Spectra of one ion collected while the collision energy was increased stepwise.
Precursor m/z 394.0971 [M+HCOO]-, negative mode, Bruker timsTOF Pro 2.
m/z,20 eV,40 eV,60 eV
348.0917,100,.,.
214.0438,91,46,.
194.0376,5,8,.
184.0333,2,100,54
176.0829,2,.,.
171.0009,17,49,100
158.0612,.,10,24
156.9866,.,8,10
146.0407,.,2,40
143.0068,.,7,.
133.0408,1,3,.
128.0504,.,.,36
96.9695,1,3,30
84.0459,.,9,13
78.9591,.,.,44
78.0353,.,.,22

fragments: 348.0917 C17H16ClFN3O2-, 214.0438 C10H10ClFNO-, 184.0333 C9H8ClFN-, 158.0612 C10H8NO-, 146.0407 C9H5FN-, 84.0459 C4H6NO-, 78.0353 C5H4N-
formula: C17H17ClFN3O2
smiles: O=C(NCc1cccnc1)N1CCOC(c2ccc(F)c(Cl)c2)C1
